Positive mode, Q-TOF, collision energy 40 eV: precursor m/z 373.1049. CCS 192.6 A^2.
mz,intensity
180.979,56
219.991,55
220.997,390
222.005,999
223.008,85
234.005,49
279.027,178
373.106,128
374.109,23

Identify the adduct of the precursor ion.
[M+H]+
MolecularFormula:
C19H20N2O2S2
Which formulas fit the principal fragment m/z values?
279.027 C12H11N2O2S2+; 234.005 C11H8NOS2+; 222.005 C10H8NOS2+; 220.997 C10H7NOS2+; 219.991 C10H6NOS2+
Loss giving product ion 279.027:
C7H10
Structure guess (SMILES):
C1CC1C(NC(=O)COc1cc2sc(C)nc2c2sccc12)C1CC1
